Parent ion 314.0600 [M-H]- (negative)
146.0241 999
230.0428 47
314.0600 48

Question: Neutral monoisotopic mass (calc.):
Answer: 315.0678
Question: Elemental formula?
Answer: C15H13N3O3S
Question: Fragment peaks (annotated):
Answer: 146.0241 C8H4NO2-
Question: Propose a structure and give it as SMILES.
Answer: O=C(CCCN1C(=O)c2ccccc2C1=O)Nc1nccs1
Question: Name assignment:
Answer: 4-(1,3-dioxo-2,3-dihydro-1H-isoindol-2-yl)-N-(1,3-thiazol-2-yl)butanamide
Question: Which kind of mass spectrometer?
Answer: Orbitrap ID-X
Question: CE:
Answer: NCE 20
